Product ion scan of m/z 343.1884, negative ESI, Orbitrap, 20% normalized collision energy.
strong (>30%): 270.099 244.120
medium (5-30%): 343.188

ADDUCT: [M-H]-
NEUTRAL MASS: 344.1961
FORMULA: C17H24N6O2
FRAGMENTS: 270.099 C13H12N5O2-, 244.120 C12H14N5O-
SMILES: Cc1nc(-n2nc(C3CC3)cc2NC(=O)NC(C)(C)C)[nH]c(=O)c1C
